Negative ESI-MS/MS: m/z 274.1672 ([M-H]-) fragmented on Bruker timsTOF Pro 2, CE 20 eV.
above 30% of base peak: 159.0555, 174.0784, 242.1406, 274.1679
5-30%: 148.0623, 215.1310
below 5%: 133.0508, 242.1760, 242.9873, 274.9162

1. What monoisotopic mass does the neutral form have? 275.1746
2. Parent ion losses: CH4O (methanol) to 242.1406
3. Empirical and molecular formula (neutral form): C14H21N5O
4. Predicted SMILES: n1nc2ccc(NC3CC(C)(OC)C3(C)C)nn2c1C
